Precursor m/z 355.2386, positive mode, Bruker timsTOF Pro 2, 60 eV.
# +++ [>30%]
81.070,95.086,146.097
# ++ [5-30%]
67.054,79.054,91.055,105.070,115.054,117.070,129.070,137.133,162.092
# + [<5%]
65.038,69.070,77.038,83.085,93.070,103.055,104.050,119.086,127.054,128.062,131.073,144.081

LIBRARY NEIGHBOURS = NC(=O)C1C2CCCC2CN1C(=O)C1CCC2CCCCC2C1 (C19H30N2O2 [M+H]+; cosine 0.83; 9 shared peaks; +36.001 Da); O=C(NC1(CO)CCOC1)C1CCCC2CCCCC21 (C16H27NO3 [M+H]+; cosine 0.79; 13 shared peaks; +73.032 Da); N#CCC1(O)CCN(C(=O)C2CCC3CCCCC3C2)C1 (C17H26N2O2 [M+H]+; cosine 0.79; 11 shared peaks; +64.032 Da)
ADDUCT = [M+H]+
NEUTRAL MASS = 354.2307
FORMULA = C22H30N2O2
RDBE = 9
SMILES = NC(=O)C1(c2ccccc2)CCN(C(=O)C2CCCC3CCCCC32)C1
